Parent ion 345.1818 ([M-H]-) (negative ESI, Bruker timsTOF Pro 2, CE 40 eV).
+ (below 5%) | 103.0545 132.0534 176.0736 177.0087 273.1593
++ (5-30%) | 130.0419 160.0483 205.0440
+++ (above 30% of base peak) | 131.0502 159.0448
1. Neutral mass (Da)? 346.1893
2. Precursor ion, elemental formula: C19H25N2O4-
3. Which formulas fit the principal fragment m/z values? 159.0448 C10H7O2-, 131.0502 C9H7O-, 130.0419 C9H6O-
4. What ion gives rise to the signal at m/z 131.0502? C9H7O-
5. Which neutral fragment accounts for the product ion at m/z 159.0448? C9H18N2O2
6. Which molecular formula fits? C19H26N2O4
7. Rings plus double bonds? 8
8. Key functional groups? amide, phenol, carbamate, benzene ring, piperidine
9. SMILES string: CCOC(=O)N(C)C1CCN(C(=O)C2CCc3cccc(O)c32)CC1
